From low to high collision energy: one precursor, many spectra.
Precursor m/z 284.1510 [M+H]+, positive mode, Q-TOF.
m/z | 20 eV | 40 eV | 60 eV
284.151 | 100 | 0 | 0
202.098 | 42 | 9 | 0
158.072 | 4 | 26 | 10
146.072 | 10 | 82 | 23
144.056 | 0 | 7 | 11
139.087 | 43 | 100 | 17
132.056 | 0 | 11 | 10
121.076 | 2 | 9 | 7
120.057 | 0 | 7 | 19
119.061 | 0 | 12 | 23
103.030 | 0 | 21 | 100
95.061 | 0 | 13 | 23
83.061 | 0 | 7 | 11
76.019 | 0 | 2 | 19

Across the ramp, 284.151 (C15H18N5O+) is the base peak at the low end and 103.030 (C6H3N2+) at the high end.
Fragments	202.098 C11H12N3O+, 158.072 C9H8N3+, 146.072 C8H8N3+, 144.056 C8H6N3+, 139.087 C7H11N2O+, 132.056 C7H6N3+, 120.057 C6H6N3+, 119.061 C7H7N2+
Formula	C15H17N5O
Smiles	Cc1cnn(CC2CN(c3cc(C#N)ccn3)CCO2)c1
